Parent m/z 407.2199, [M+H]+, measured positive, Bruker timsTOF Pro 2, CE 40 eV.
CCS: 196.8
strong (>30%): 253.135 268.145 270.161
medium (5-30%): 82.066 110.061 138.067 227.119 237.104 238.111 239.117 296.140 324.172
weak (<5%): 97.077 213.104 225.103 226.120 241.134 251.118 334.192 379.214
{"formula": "C22H26N6O2", "smiles": "c1ccc(OC)c(-c2ccnc(C3CCN(C(=O)CCCc4c[nH]nn4)CC3)n2)c1"}
